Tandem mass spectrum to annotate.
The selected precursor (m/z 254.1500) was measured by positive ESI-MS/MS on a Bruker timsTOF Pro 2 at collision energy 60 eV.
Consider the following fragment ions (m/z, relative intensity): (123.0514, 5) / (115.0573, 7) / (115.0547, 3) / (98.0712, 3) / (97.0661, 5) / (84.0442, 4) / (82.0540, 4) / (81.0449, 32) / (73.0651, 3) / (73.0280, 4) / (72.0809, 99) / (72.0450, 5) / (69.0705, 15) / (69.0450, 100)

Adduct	[M+H]+
Formula	C12H19N3O3
Smiles	CCCC(CC(=O)O)NC(=O)CCn1cccn1
